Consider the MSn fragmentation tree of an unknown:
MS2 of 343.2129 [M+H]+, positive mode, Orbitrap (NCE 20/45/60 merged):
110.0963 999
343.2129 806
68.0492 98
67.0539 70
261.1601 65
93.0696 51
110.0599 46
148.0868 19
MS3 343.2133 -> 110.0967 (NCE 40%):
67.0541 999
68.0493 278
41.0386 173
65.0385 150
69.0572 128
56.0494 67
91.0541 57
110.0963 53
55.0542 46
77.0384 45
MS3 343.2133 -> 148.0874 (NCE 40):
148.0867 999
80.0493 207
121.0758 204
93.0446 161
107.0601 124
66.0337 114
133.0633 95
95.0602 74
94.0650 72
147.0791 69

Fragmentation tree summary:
C19H27N4O2+ -(C12H15N3O2)-> C7H12N+
Formula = C19H26N4O2
Smiles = Cc1cnn(C2CC3CCC(C2)N3C(=O)CCc2c(C)noc2C)c1
